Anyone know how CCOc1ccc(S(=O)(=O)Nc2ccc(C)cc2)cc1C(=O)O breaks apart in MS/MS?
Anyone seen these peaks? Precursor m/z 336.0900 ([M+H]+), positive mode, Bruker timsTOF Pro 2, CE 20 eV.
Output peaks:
107.073 999 C7H9N+
318.078 906 C16H16NO4S+
106.066 216 C7H8N+
290.047 202 C14H12NO4S+
106.070 91
290.085 76 C15H16NO3S+
122.060 33
226.123 32
123.063 30
319.089 29 C16H17NO4S+
300.069 26 C16H14NO3S+
120.057 25 C8H8O+
CCS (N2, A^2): 183.5
